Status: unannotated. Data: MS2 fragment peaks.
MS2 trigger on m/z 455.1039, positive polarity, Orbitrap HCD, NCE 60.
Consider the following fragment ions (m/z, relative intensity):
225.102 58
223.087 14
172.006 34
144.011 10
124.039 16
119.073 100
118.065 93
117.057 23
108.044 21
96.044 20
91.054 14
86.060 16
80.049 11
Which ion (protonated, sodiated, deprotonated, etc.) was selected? [M+H]+. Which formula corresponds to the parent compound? C18H22N4O6S2. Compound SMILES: Cn1cc(S(=O)(=O)N2CCOCC2)cc1C(=O)NS(=O)(=O)N1CCc2ccccc21.
